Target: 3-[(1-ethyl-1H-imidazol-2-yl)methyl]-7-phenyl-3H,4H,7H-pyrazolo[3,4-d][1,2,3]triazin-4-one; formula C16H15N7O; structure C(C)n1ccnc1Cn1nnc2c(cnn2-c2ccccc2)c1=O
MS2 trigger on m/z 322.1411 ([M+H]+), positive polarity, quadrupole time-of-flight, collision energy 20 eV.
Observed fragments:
# medium, 5 to 30%
109.0764 / 198.0667 / 249.1139 / 267.1244 / 277.1089 / 278.1145
# strong, over 30%
171.0560 / 322.1416
CCS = 177.1
